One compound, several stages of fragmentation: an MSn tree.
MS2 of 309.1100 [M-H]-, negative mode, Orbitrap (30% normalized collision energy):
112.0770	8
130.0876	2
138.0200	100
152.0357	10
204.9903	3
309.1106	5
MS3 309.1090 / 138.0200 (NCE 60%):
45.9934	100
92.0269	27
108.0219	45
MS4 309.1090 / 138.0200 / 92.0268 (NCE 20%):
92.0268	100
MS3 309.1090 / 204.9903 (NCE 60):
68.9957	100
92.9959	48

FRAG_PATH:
C14H17N2O6-, minus C8H13NO3 gives C6H4NO3-, minus NO2 gives C6H4O-
Question: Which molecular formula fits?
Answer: C14H18N2O6
Question: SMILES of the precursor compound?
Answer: CC(C)(CCC(=O)O)NC(=O)COc1ccc([N+](=O)[O-])cc1
